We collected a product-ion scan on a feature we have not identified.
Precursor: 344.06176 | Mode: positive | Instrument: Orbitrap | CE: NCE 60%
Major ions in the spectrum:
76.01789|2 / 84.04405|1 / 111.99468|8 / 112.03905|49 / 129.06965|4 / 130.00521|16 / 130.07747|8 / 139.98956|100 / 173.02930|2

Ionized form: [M+H]+. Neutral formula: C17H14ClN3OS. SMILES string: Cc1ccc(-c2csc(NC(=O)c3cccnc3Cl)n2)c(C)c1.
